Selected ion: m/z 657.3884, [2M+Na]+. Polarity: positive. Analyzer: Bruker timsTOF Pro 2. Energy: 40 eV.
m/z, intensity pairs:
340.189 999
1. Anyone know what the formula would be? C19H27NO3
